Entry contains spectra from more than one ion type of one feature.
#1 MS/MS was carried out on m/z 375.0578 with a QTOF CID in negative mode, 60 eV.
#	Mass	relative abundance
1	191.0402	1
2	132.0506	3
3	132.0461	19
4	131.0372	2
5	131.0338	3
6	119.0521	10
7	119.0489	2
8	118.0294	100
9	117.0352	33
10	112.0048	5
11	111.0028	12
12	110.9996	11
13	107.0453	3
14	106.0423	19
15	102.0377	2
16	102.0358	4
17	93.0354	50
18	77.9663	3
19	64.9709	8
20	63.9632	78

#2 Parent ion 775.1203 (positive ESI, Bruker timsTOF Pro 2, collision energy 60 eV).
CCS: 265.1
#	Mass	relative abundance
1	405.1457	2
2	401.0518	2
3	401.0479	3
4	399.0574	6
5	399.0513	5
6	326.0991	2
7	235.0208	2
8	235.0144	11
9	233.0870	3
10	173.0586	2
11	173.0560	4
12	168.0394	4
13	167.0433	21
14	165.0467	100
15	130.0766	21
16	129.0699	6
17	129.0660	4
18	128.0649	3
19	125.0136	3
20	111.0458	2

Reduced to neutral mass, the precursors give 376.0651 from 375.0578 as [M-H]-; 376.0655 from 775.1203 as [2M+Na]+.
1. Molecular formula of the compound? C18H17ClN2O3S
2. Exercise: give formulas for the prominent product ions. from the [M-H]- precursor, 132.0461 C8H6NO-; 118.0294 C7H4NO-; 117.0352 C8H5O-; 110.9996 C6H4Cl-; 63.9632 O2S-
3. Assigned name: 1-(1,2-benzoxazol-3-yl)-N-[(4-chlorophenyl)(cyclopropyl)methyl]methanesulfonamide
4. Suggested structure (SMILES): O=S(=O)(Cc1noc2ccccc12)NC(c1ccc(Cl)cc1)C1CC1
